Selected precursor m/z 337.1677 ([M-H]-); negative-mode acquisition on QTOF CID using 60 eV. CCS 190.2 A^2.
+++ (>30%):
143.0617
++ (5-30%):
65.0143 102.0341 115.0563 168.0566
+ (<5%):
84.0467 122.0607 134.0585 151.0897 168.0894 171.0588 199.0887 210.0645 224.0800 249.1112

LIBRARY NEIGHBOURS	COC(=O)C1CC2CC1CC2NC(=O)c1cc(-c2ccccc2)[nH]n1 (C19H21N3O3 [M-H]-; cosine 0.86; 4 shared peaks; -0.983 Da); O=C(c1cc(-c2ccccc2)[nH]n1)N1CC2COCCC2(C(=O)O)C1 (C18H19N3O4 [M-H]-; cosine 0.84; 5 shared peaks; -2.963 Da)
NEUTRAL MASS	338.1743
FORMULA	C19H22N4O2
SMILES	CC(=O)N1CCCC1C1(NC(=O)c2cc(-c3ccccc3)[nH]n2)CC1
